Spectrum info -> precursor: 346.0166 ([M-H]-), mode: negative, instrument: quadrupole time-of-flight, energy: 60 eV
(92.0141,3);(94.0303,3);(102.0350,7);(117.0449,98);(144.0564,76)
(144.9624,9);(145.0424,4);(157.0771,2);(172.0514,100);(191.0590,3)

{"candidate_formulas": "C13H14ClNO6S (+2.4 ppm), C12H14NO7PS (+2.9 ppm), C16H11Cl2N3O2 (+3.0 ppm), C9H12F3N3O4S2 (+5.0 ppm), C14H6F5NO4 (+6.3 ppm); 118 CHNOPSFCl formulas within 10 ppm", "formula": "C16H11Cl2N3O2", "fragments": "172.0514 C9H6N3O-; 144.9624 C6H3Cl2-; 144.0564 C8H6N3-", "rdbe": "12", "smiles": "Nc1nc(COC(=O)c2c(Cl)cccc2Cl)nc2ccccc12", "name": "(4-aminoquinazolin-2-yl)methyl 2,6-dichlorobenzoate"}
